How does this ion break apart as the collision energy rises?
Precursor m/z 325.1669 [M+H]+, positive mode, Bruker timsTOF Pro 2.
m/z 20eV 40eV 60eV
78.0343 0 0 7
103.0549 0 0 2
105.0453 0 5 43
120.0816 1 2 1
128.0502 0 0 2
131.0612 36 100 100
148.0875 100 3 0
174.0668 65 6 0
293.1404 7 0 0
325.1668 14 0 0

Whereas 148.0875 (C8H10N3+) is the most intense fragment under gentle conditions, 131.0612 (C8H7N2+) prevails under harsh ones.
formula	C18H20N4O2
name	3-({imidazo[1,2-a]pyridin-2-yl}methyl)-1-(2-methoxy-2-phenylethyl)urea
smiles	COC(CNC(=O)NCc1cn2ccccc2n1)c1ccccc1
